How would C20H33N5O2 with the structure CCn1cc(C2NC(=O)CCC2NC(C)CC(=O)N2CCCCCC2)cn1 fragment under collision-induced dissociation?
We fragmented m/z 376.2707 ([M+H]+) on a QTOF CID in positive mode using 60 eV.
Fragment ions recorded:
MZ = 109.076, 123.092, 126.092, 142.123, 174.067, 190.135, 192.114, 218.130
I(rel) = 100, 34, 35, 66, 69, 46, 50, 48
assignment = C6H9N2+, C7H11N2+, C7H12NO+, C8H16NO+, C9H8N3O+, C11H16N3+, C10H14N3O+, C12H16N3O+
